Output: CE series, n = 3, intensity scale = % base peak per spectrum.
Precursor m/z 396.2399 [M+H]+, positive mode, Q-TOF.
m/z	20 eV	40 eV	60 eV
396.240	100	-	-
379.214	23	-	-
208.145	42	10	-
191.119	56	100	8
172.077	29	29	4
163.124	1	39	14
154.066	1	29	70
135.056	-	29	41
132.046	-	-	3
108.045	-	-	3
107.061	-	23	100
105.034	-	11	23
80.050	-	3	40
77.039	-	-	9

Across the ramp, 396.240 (C22H30N5O2+) is the base peak at the low end and 107.061 (C6H7N2+) at the high end.
FRAGMENTS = 379.214 C22H27N4O2+, 208.145 C11H18N3O+, 191.119 C11H15N2O+, 172.077 C11H10NO+, 163.124 C10H15N2+, 154.066 C11H8N+, 135.056 C7H7N2O+, 107.061 C6H7N2+
FORMULA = C22H29N5O2
SMILES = C1(NC(=O)c2cnn(CC(C)C)c2C2CC2)CCN(c2ccccc2C(N)=O)C1
